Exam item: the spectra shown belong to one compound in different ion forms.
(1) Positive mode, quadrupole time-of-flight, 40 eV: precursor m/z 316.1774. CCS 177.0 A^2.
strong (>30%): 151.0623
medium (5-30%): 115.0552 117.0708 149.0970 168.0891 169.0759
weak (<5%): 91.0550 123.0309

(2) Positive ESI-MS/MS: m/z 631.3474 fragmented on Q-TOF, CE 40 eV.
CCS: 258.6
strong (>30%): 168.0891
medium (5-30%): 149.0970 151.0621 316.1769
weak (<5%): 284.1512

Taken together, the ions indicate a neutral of 315.1701 from 316.1774 as [M+H]+; 315.1701 from 631.3474 as [2M+H]+.
Molecular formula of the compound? C16H21N5O2
What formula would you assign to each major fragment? from the [M+H]+ precursor, 168.0891 C6H10N5O+, 151.0623 C6H7N4O+, 149.0970 C10H13O+, 117.0708 C9H9+, 115.0552 C9H7+
Which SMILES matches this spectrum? C1CNc2nc(C(=O)NC(C)(COC)c3ccccc3)nn2C1
